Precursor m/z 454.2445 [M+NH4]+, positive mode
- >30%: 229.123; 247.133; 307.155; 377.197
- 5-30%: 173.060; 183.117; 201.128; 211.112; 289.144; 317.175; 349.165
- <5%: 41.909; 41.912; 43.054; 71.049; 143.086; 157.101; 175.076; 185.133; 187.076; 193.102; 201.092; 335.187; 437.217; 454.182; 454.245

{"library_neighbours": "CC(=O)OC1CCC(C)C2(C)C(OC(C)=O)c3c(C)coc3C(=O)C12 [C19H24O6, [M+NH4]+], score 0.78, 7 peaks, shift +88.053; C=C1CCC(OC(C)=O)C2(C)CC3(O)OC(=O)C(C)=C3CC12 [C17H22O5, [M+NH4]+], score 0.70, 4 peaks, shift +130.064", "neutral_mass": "436.2097", "formula": "C23H32O8", "np_class": "Terpenoids > Sesquiterpenoids > Germacrane sesquiterpenoids", "smiles": "C=C1C(=O)OC2CC(COC(=O)C(C)C)=C(C(C)CCCOC(C)=O)C(OC(C)=O)C12", "reported_from": "Eriophyllum lanatum", "instrument": "Orbitrap ID-X", "collision_energy": "NCE 15%"}
